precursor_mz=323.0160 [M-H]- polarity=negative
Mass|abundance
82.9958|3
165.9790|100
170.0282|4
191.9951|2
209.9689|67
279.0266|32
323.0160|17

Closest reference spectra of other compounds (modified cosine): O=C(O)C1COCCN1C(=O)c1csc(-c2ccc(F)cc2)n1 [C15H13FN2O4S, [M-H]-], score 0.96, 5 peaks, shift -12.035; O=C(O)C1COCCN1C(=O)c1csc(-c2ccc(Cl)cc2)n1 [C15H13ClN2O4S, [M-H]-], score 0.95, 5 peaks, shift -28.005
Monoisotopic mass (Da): 324.0238
Anyone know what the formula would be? C13H12N2O4S2
Identify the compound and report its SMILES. O=C(O)C1COCCN1C(=O)c1csc(-c2cccs2)n1
Which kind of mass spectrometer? Bruker timsTOF Pro 2
Collision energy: stepped 20/40/60 eV
CCS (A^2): 242.3
